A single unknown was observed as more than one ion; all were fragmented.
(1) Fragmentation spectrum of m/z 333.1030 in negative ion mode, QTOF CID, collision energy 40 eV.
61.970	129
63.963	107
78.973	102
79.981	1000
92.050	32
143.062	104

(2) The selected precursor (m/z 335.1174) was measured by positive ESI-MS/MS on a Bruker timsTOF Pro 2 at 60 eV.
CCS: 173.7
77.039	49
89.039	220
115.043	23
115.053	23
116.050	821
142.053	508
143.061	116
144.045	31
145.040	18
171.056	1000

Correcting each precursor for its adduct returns 334.1103 from 333.1030 as [M-H]-; 334.1101 from 335.1174 as [M+H]+.
Best-fit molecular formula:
C15H18N4O3S
Base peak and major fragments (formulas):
from the [M-H]- precursor, 143.062 C9H7N2-, 79.981 H2NO2S-, 78.973 HNO2S-, 63.963 O2S-, 61.970 NOS-
What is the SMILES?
NS(=O)(=O)C1CCCN(C(=O)c2ccn(-c3ccccc3)n2)C1
